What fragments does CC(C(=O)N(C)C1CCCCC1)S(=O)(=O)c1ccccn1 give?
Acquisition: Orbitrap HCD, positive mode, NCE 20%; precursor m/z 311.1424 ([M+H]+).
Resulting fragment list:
mz:114.1274 int:28
mz:198.0218 int:100
mz:229.0643 int:14
mz:311.1434 int:11
